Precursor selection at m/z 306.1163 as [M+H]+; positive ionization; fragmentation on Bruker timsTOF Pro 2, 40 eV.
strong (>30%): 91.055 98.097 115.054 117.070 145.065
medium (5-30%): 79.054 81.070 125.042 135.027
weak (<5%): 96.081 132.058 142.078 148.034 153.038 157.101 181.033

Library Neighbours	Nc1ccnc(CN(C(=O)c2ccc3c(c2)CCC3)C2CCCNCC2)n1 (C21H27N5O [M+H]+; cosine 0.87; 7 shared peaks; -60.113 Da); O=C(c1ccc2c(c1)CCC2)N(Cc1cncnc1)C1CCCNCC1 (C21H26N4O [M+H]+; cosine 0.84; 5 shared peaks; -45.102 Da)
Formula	C16H19NO3S
Smiles	C=CCN(C(=O)C1Cc2cc(C)ccc2S1(=O)=O)C1CC1
